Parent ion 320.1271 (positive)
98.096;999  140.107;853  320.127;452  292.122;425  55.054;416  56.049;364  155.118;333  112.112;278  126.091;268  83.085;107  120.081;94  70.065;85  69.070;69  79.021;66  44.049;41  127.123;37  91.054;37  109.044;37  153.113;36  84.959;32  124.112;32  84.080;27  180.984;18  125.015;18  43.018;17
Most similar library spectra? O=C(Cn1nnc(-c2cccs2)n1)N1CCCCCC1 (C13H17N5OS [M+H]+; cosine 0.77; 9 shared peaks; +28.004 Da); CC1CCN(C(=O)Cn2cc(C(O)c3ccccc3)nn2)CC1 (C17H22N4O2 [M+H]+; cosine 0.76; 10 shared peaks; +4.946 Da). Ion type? [M+H]+. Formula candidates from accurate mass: C15H18ClN5O (-0.5 ppm), C15H26ClNS2 (+1.0 ppm), C13H22FN3OS2 (+3.1 ppm), C18H16F3NO (+4.5 ppm); 26 CHNOPSFCl formulas within 5 ppm. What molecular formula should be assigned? C15H18ClN5O. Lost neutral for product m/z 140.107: C7H5ClN4. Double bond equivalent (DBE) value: 9. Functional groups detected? amide; benzene ring; piperidine; aryl chloride. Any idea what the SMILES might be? c1(-c2nnnn2CC(=O)N2CCC(C)CC2)ccc(Cl)cc1. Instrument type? Orbitrap ID-X. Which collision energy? NCE 20/30/60 merged.
